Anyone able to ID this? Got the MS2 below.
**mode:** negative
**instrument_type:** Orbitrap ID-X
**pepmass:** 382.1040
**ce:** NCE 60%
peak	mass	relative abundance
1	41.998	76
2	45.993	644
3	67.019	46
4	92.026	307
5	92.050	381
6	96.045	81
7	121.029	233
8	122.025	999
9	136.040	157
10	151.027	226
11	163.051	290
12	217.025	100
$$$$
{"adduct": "[M-H]-", "formula": "C19H17N3O6", "groups": "carboxylic acid; amide; nitro; benzene ring; pyrrolidine", "smiles": "[O-][N+](=O)c1ccc(C(=O)N2CCCC2C(=O)Nc2ccccc2C(=O)O)cc1"}
